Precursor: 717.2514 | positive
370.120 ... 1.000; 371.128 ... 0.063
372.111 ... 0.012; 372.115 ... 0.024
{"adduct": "[2M+Na]+", "neutral_mass": "347.1304", "formula": "C17H21N3O3S", "instrument": "Bruker timsTOF Pro 2", "collision_energy": "60 eV", "ccs": "264.1"}
